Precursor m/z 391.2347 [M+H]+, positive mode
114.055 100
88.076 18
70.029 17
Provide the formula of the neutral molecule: C20H30N4O4. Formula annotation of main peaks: 114.055 C5H8NO2+, 88.076 C4H10NO+, 70.029 C3H4NO+. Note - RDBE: 8. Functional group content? urea; benzene ring; morpholine. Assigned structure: CC(c1ccccc1)C(CNC(=O)N1CCOCC1)NC(=O)N1CCOCC1. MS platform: Bruker timsTOF Pro 2. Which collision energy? 40 eV. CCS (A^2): 195.9.
